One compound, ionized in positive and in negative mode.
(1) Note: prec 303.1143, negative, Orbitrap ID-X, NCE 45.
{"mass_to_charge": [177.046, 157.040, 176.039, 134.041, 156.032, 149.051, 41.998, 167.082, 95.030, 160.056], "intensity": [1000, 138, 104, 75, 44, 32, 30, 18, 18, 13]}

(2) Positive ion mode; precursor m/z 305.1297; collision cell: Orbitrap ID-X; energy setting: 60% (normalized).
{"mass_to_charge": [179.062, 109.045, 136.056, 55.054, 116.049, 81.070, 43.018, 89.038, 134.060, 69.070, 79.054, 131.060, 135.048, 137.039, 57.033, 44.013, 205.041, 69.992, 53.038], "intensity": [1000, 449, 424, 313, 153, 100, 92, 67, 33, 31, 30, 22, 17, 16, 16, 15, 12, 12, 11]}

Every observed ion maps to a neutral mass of 304.1216 from 303.1143 as [M-H]-; 304.1224 from 305.1297 as [M+H]+.
What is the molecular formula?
C16H17FN2O3
Which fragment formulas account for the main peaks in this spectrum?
from the [M+H]+ precursor, 179.062 C9H8FN2O+, 136.056 C8H7FN+, 116.049 C8H6N+, 109.045 C7H6F+, 55.054 C4H7+
Top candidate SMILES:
c1cccc(F)c1-c1coc(NC(=O)C2CCOC(C)C2)n1
